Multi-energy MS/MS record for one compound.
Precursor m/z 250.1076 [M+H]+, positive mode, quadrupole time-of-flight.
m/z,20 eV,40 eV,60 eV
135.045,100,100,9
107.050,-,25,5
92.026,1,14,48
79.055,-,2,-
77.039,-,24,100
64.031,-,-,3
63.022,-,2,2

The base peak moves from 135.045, C8H7O2+, at the lowest energy to 77.039, C6H5+, at the highest.
FORMULA	C13H15NO4
SMILES	COc1ccc(C(=O)N2CCCC2C(=O)O)cc1
NAME	1-(4-methoxybenzoyl)pyrrolidine-2-carboxylic acid
